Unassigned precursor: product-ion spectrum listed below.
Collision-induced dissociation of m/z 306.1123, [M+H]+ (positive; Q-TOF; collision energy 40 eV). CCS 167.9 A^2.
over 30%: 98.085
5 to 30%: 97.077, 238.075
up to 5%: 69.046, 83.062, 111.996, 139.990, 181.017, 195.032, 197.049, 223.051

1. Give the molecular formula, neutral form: C14H16ClN5O
2. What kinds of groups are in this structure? amide; tertiary amine; pyridine; piperazine; imidazole; aryl chloride
3. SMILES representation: CN1CCN(C(=O)c2ccc(Cl)cn2)CC1c1ncc[nH]1
4. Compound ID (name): 4-(5-chloropyridine-2-carbonyl)-2-(1H-imidazol-2-yl)-1-methylpiperazine
